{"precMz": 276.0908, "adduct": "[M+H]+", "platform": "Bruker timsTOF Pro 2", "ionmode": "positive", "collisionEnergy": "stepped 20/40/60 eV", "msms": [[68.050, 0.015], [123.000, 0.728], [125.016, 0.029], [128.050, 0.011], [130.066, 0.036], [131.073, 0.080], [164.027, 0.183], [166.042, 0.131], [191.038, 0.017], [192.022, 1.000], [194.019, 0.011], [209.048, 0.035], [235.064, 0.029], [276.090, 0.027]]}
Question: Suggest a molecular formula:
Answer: C14H14ClN3O
Question: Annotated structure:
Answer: CC(CC#N)NC(=O)c1c(Cl)c2ccccc2n1C
